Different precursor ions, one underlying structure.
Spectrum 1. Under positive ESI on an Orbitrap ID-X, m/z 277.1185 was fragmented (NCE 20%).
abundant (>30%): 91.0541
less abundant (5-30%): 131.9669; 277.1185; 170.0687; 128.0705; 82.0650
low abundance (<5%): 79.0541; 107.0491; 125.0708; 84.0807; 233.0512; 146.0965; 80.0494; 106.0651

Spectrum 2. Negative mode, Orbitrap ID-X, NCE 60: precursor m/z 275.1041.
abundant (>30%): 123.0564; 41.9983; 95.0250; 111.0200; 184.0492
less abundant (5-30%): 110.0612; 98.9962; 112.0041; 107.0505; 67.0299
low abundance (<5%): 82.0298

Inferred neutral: 276.1112 from 277.1185 as [M+H]+, 276.1114 from 275.1041 as [M-H]-
{"formula": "C14H16N2O4", "fragments": "from the [M+H]+ precursor, 170.0687 C7H10N2O3+; 128.0705 C6H10NO2+; 91.0541 C7H7+; 82.0650 C5H8N+; 79.0541 C6H7+", "smiles": "O=C(O)C1CCC2CN1C(=O)N2OCc1ccccc1"}
